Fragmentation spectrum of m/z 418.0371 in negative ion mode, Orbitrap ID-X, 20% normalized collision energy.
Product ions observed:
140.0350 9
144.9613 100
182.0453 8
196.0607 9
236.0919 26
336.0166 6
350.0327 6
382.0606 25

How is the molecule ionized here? [M+Cl]-
Possible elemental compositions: C18H19Cl2NO4 (-3.7 ppm), C17H19ClFN3S2 (-4.2 ppm), C13H16ClF2N3O6 (-4.9 ppm); 79 CHNOPSFCl formulas within 5 ppm
Neutral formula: C18H19Cl2NO4
Proposed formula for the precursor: C18H19Cl3NO4-
Top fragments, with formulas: 382.0606 C18H18Cl2NO4-, 350.0327 C17H14Cl2NO3-, 236.0919 C12H14NO4-, 196.0607 C9H10NO4-, 144.9613 C6H3Cl2-
How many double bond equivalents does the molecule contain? 9
Moieties: ester, methoxy, benzene ring, aryl chloride
In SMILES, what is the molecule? CCOC(=O)C1=C(C)NC(C)=C(C(=O)OC)C1c1cccc(Cl)c1Cl
Chemical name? felodipine
